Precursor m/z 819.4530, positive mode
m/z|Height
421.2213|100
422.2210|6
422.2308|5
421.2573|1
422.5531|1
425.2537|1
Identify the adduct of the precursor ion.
[2M+Na]+
What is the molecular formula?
C22H30N4O3
Instrument:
Bruker timsTOF Pro 2
Which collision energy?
20 eV
Collision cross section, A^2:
296.1
